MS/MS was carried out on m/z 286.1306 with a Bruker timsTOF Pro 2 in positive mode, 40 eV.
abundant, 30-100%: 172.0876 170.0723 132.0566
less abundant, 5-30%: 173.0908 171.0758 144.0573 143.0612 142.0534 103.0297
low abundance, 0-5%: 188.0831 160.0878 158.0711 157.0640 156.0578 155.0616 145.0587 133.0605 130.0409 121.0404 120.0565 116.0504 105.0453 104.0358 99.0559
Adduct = [M+H]+
Formula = C14H15N5O2
Groups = alcohol; aniline nitrogen; nitrile; pyridine; pyrrolidine; pyrazole
Name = 6-[(3R,4R)-3-hydroxy-4-[(1-methyl-1H-pyrazol-4-yl)oxy]pyrrolidin-1-yl]pyridine-3-carbonitrile
Smiles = Cn1cc(OC2CN(c3ccc(C#N)cn3)CC2O)cn1
